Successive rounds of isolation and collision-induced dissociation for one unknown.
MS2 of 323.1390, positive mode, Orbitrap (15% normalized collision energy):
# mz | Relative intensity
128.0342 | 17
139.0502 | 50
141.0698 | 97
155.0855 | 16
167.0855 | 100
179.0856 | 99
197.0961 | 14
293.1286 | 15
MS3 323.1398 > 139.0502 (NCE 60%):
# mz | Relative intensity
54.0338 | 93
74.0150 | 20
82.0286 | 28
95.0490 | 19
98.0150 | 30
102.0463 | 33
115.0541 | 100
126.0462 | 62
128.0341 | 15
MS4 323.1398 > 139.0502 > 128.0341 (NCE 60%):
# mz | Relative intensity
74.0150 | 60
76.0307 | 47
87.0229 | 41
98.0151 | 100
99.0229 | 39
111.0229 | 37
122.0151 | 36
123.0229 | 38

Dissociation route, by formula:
C19H19N2O3+ -(C13H12O)-> C6H7N2O2+
Precursor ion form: [M+H]+
Elemental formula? C19H18N2O3
Annotated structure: Cc1nc(C(=O)N2CC(OCc3cccc4ccccc34)C2)co1
